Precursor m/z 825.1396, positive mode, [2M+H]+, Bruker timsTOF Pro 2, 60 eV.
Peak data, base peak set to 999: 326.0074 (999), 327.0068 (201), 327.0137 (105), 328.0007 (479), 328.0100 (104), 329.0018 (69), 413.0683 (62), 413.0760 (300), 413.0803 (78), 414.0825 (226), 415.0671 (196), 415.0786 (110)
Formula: C18H18ClFN2O4S
